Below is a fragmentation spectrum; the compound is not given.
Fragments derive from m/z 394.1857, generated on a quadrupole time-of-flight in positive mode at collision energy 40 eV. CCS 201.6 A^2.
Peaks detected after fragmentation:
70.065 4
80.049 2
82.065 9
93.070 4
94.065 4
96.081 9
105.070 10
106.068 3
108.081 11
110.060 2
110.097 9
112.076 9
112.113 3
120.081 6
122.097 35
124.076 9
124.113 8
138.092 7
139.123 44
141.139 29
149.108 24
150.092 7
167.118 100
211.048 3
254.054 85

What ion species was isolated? [M+H]+
Give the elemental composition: C19H22F3N5O
Propose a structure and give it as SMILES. O=C(Nc1cnn(-c2ccc(C(F)(F)F)cc2)c1)N1CCC2CNCC2CC1
